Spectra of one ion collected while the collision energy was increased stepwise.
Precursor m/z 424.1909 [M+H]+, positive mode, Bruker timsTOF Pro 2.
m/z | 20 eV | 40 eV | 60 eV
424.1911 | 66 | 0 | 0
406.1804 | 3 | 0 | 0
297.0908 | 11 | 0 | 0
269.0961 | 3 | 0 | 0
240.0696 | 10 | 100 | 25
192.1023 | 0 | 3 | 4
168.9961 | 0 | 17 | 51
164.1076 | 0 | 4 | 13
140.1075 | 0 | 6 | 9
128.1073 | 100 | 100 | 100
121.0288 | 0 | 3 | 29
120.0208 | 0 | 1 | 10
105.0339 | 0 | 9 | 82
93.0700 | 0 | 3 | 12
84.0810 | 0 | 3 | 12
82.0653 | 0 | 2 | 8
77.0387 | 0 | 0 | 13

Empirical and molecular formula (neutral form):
C20H29N3O5S
Candidate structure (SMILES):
CCN(CC)S(=O)(=O)c1cccc(C(=O)NCC(=O)N2C3CCC2CC(O)C3)c1
Common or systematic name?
3-(diethylsulfamoyl)-N-(2-{3-hydroxy-8-azabicyclo[3.2.1]octan-8-yl}-2-oxoethyl)benzamide
